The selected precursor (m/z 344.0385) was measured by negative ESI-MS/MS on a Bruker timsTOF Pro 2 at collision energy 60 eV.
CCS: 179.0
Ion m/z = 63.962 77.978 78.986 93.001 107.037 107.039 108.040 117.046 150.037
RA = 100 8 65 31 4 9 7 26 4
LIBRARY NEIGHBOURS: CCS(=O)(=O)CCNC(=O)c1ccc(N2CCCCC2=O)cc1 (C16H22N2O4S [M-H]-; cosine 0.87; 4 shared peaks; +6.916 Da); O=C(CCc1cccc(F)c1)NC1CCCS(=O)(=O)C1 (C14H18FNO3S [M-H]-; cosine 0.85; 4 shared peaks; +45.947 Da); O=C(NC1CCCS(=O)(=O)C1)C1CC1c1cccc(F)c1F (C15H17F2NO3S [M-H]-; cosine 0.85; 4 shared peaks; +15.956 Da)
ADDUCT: [M-H]-
CANDIDATE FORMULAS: C7H14Cl2FN9S (+1.1 ppm), C12H15N3O5S2 (+1.3 ppm), C9H16ClF4NO4S (+9.6 ppm); 107 CHNOPSFCl formulas within 10 ppm
FORMULA: C12H15N3O5S2
PRECURSOR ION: C12H14N3O5S2-
FRAGMENTS: 117.046 C7H5N2-, 93.001 C2H5O2S-, 78.986 CH3O2S-, 77.978 CH2O2S-, 63.962 O2S-
RDBE: 7
SMILES: CS(=O)(=O)CCNC(=O)c1nc(S(C)(=O)=O)n2ccccc12
